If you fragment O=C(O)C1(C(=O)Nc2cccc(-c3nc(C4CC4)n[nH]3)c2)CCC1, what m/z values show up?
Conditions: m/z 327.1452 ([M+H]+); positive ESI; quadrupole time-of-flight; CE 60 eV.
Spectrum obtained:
mz,intensity,formula
92.051,162,C6H6N+
107.062,106,
117.046,115,
118.054,113,
119.061,578,
134.072,201,
145.040,148,
155.066,172,
173.096,343,
182.078,102,
183.086,111,
184.088,242,C11H10N3+
199.098,121,C11H11N4+
200.106,125,
201.114,999,C11H13N4+
227.094,240,C12H11N4O+
